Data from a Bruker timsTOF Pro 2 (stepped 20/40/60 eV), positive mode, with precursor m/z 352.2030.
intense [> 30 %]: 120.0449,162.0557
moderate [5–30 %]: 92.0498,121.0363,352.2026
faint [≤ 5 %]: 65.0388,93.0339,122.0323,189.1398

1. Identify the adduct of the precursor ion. [M+H]+
2. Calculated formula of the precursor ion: C21H26N3O2+
3. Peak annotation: 162.0557 C9H8NO2+; 120.0449 C7H6NO+; 92.0498 C6H6N+
4. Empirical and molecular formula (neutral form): C21H25N3O2
5. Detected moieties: amide; aniline nitrogen; benzene ring; piperazine
6. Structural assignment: CC(=O)Nc1ccc(C(=O)N2CCN(c3cccc(C)c3C)CC2)cc1
